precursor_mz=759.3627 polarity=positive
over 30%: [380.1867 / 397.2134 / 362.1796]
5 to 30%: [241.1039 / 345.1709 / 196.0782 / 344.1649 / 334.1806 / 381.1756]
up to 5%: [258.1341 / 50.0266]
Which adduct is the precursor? [2M+H]+
MolecularFormula: C23H25NO4
Peak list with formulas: 380.1867 C23H26NO4+; 344.1649 C23H22NO2+; 334.1806 C22H24NO2+
SMILES: O=C(Nc1cccc(COCCc2ccccc2)c1)C1CC2(C1)CC2C(=O)O
MS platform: Bruker timsTOF Pro 2
Which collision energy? stepped 20/40/60 eV
Collision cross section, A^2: 256.3
